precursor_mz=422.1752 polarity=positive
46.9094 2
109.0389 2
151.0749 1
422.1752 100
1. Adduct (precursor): [M+H]+
2. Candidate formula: C21H23N7OS
3. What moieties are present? amide; benzene ring; piperidine; imidazole; pyrazole
4. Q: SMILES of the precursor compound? Cc1cccc(-c2nc3sc(N4CCCCC4)nn3c2NC(=O)c2ccnn2C)c1
5. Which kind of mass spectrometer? Orbitrap ID-X
6. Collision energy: NCE 20%
